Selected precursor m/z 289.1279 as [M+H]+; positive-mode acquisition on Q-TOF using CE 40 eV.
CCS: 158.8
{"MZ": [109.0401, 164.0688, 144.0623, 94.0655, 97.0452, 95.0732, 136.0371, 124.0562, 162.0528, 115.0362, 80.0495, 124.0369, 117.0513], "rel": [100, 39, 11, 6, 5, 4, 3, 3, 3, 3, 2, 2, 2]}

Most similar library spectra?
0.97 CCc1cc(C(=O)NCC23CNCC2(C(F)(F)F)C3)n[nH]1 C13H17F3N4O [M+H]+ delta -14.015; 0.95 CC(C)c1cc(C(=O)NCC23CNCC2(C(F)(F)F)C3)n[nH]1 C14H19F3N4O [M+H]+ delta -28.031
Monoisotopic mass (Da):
288.1198
Which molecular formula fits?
C12H15F3N4O
Report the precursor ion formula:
C12H16F3N4O+
Major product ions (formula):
164.0688 C7H9F3N+, 144.0623 C7H8F2N+, 136.0371 C5H5F3N+, 109.0401 C5H5N2O+, 94.0655 C6H8N+
Functional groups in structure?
amide; secondary amine; piperidine; pyrrolidine; pyrazole; trifluoromethyl
Compound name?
rac-1-methyl-N-{[(1R,5S)-5-(trifluoromethyl)-3-azabicyclo[3.1.0]hexan-1-yl]methyl}-1H-pyrazole-3-carboxamide
Structure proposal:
C1NCC2(CNC(=O)c3ccn(C)n3)CC12C(F)(F)F
